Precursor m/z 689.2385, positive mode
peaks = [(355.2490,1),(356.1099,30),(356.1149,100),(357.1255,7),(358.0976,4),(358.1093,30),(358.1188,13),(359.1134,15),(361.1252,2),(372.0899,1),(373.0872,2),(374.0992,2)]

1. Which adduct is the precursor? [2M+Na]+
2. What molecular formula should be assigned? C17H20ClN3O2
3. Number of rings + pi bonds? 9
4. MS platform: Bruker timsTOF Pro 2
5. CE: 40 eV
6. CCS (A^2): 235.8
